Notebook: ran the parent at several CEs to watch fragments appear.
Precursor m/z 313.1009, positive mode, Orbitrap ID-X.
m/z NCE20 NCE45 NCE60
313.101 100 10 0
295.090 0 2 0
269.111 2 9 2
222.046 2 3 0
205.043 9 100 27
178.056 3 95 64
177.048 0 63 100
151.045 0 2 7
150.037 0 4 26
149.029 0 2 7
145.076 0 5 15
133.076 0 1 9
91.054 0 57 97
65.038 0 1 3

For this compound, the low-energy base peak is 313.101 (C17H17N2O2S+) and the high-energy base peak is 177.048 (C9H9N2S+).
Determine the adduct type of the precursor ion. [M+H]+
Formula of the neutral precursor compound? C17H16N2O2S
2D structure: c1ccc(COC(=O)c2sc3nc(C)cc(C)c3c2N)cc1
